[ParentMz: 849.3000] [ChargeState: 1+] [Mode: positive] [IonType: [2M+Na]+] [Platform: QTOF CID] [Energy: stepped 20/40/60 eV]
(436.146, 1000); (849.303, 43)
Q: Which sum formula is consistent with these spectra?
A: C22H21F2N3O3
Q: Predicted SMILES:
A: COc1ccc(F)c2[nH]c(C(=O)N3CCCN(C(=O)c4cccc(F)c4)CC3)cc12
